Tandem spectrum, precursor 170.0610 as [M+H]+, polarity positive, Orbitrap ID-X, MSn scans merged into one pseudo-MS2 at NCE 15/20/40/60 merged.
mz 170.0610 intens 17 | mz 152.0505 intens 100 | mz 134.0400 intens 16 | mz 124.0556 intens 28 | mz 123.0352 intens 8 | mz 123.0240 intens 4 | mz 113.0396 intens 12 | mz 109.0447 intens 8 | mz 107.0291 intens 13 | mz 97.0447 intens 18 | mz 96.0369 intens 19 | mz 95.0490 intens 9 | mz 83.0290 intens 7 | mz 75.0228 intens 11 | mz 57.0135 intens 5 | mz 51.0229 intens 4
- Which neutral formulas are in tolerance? C8H8FNO2 (-1.1 ppm), C3H9ClFN5 (+4.0 ppm)
- What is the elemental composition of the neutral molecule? C8H8FNO2
- Formula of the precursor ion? C8H9FNO2+
- Give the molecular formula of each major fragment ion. 152.0505 C8H7FNO+; 124.0556 C7H7FN+; 96.0369 C6H5F+
- List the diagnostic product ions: 109.0447 = fluorobenzyl
- Give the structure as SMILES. CNc1ccc(F)cc1C(=O)O
- Compound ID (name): 5-fluoro-2-(methylamino)benzoic acid
